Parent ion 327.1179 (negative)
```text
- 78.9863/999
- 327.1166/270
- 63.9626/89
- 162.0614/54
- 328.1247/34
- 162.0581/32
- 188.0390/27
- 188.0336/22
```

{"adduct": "[M-H]-", "neutral_mass": "328.1257", "formula": "C15H21FN2O3S", "fragments": "162.0614 C6H12NO2S-; 78.9863 CH3O2S-; 63.9626 O2S-", "groups": "sulfone, urea, benzene ring, aryl fluoride", "smiles": "C(=O)(NCc1ccc(C)c(F)c1)NCC1(CS(C)(=O)=O)CC1", "instrument": "Bruker timsTOF Pro 2", "collision_energy": "20/40/60 eV combined", "ccs": "179.1"}
